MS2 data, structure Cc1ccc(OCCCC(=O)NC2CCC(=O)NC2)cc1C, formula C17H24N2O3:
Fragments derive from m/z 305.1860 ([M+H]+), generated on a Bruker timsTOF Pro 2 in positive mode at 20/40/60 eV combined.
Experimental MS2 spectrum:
| m/z | INTENSITY | assignment |
| ---: | ---: | ---: |
| 69.034 | 3 | C4H5O+ |
| 70.066 | 3 | C4H8N+ |
| 86.060 | 35 | C4H8NO+ |
| 98.061 | 32 | C5H8NO+ |
| 99.044 | 2 | C5H7O2+ |
| 105.070 | 3 | C8H9+ |
| 115.087 | 17 | C5H11N2O+ |
| 135.081 | 7 | C9H11O+ |
| 145.102 | 3 | C11H13+ |
| 165.103 | 5 | C9H13N2O+ |
| 166.087 | 4 | C9H12NO2+ |
| 173.097 | 6 | C12H13O+ |
| 183.114 | 100 | C9H15N2O2+ |
| 191.107 | 15 | C12H15O2+ |
| 288.159 | 3 | C17H22NO3+ |
| 305.186 | 18 | C17H25N2O3+ |
